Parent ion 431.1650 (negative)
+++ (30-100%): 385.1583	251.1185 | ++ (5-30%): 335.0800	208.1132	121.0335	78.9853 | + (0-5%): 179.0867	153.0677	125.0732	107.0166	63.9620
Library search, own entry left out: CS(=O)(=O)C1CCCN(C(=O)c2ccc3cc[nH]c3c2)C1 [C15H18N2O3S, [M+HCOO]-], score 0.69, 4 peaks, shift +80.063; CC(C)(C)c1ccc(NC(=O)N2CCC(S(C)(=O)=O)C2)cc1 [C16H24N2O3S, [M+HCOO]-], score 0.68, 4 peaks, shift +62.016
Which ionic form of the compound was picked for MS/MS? [M+HCOO]-
Composition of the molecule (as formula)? C21H26N2O3S
Write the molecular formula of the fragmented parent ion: C22H27N2O5S-
What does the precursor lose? CH2O2 (formic acid from the adduct) to 385.1583
Proposed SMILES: CC(C)S(=O)(=O)CCNC(=O)N1Cc2ccccc2C(c2ccccc2)C1
Instrument: Bruker timsTOF Pro 2
Energy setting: stepped 20/40/60 eV
CCS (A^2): 202.6
